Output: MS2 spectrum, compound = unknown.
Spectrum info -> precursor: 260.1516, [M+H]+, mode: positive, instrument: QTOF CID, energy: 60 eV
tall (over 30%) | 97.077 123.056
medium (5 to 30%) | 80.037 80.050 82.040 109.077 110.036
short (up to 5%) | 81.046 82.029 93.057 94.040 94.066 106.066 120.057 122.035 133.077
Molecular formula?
C13H17N5O
Structure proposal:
Cc1cc(C(=O)Nc2ccnn2CC2CC2)n(C)n1
